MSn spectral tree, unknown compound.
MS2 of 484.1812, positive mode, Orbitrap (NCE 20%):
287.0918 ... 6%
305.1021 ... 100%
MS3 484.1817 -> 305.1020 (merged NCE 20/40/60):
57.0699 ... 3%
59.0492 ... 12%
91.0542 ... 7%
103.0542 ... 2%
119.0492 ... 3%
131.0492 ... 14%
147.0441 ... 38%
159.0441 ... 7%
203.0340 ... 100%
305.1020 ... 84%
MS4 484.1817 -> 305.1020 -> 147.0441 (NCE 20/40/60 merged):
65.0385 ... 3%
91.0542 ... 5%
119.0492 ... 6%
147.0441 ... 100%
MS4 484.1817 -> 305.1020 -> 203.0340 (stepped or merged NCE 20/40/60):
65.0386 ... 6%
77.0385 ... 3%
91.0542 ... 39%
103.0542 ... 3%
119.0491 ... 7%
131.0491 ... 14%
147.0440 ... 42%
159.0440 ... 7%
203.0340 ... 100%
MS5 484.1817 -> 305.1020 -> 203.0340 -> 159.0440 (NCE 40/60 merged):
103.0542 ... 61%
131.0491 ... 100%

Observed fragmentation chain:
C22H30NO11+ -(C6H13NO5)-> C16H17O6+ -(C5H10O2)-> C11H7O4+ -(CO2)-> C10H7O2+
{"adduct": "[M+NH4]+", "formula": "C22H26O11", "smiles": "CC(C)(OC1OC(CO)C(O)C(O)C1O)C(O)COc1c2ccoc2cc2oc(=O)ccc12", "reported_from": "Prangos pabularia"}
